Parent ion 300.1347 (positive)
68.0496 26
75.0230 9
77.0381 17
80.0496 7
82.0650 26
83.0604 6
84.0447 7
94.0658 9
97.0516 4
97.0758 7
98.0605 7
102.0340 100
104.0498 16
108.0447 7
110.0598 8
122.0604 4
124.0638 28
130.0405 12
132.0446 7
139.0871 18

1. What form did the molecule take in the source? [M+H]+
2. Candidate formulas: C8H19ClFN7O2 (+0.5 ppm), C16H17N3O3 (+1.4 ppm), C9H22FN5OS2 (+8.2 ppm), C11H23F2N3S2 (-9.1 ppm); 32 CHNOPSFCl formulas within 10 ppm
3. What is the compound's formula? C16H17N3O3
4. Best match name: 2-(3-cyanophenoxy)-N-[(3,5-dimethyl-1,2-oxazol-4-yl)methyl]-N-methylacetamide
5. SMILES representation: c1c(C#N)cccc1OCC(=O)N(C)Cc1c(C)noc1C
6. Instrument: Bruker timsTOF Pro 2
7. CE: 60 eV
8. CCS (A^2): 158.4
